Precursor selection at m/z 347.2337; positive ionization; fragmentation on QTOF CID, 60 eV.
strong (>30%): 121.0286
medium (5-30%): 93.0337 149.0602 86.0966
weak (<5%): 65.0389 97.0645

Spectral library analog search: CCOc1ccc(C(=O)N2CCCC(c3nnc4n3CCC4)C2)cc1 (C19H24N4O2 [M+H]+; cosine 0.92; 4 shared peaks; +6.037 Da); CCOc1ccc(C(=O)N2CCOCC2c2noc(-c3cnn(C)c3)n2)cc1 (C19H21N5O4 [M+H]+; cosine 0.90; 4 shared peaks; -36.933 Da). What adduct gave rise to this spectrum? [M+H]+. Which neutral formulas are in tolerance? C20H30N2O3 (+2.3 ppm), C18H35O4P (-2.5 ppm), C14H31N6O2P (+5.2 ppm), C20H30F4 (-5.6 ppm), C25H30O (-9.4 ppm); 19 CHNOPSFCl formulas within 10 ppm. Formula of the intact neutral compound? C20H30N2O3. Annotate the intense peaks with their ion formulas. 149.0602 C9H9O2+; 121.0286 C7H5O2+; 93.0337 C6H5O+; 86.0966 C5H12N+. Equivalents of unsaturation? 7. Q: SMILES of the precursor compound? CCOc1ccc(C(=O)NCC2(N3CCCCC3)CCOCC2)cc1.
